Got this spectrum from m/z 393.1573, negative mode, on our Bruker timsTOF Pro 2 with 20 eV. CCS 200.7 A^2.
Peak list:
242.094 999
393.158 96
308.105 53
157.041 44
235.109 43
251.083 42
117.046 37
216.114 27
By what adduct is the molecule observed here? [M-H]-
Candidate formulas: C21H22N4O4 (+1.2 ppm), C15H28Cl2N6O2 (-1.3 ppm), C18H29ClF2N2OS (-2.9 ppm), C13H27ClN8O2S (-5.2 ppm), C17H26N6OS2 (+9.2 ppm); 118 CHNOPSFCl formulas within 10 ppm
Which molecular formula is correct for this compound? C21H22N4O4
Assign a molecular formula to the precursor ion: C21H21N4O4-
Which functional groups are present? amide, aniline nitrogen, nitrile, benzene ring
Structure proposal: CCN(CC(=O)Nc1ccc2c(c1)OCCO2)C(=O)CNc1ccc(C#N)cc1
